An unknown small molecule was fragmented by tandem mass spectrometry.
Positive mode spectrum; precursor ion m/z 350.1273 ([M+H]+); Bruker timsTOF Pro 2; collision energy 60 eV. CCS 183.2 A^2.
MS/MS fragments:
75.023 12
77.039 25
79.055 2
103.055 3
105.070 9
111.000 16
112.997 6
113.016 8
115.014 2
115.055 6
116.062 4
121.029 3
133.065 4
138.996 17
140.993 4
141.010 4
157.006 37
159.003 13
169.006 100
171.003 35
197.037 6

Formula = C17H20ClN3O3
Smiles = OC1CC(NCc2cc(Cl)c3c(c2)OCCCO3)C1n1cccn1
